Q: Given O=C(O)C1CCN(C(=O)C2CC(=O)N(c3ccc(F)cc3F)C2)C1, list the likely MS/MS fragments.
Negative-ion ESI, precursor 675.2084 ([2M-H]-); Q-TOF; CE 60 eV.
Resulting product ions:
152.0715:100 337.1001:23 98.0240:16 114.0556:14
CCS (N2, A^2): 243.3
